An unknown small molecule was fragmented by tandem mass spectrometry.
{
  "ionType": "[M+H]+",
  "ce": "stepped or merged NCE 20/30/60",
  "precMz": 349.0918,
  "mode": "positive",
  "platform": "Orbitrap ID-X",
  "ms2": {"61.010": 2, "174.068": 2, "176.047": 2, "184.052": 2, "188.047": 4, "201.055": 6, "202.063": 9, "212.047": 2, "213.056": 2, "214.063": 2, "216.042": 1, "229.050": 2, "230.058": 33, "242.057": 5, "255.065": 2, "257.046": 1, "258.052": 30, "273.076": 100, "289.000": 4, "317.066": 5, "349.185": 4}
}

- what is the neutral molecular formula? C17H16O8
- Tentative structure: c1c(C)cc(O)c(C(=O)OC)c1Oc1c(OC)cc(O)cc1C(=O)O
